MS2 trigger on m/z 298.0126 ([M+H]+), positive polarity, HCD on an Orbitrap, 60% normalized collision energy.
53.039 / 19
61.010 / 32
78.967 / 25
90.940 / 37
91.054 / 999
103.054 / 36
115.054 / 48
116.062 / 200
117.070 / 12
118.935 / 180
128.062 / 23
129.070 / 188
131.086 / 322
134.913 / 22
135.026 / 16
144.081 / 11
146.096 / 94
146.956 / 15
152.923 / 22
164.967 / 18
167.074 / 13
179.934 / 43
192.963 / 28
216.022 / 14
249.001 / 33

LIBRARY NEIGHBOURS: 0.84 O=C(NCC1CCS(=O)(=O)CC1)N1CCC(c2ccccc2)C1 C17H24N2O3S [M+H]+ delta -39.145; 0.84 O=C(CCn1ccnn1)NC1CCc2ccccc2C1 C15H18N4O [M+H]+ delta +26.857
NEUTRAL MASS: 297.0049
CANDIDATE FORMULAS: C9H9ClFNO7 (+0.6 ppm), C13H12ClNOS2 (+1.5 ppm), C8HF2N7O4 (-1.6 ppm), C8H5Cl2N9 (+2.8 ppm); 30 CHNOPSFCl formulas within 5 ppm
FORMULA: C13H12ClNOS2
PRECURSOR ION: C13H13ClNOS2+
SMILES: CC1c2ccccc2CCN1c1ssc(=O)c1Cl
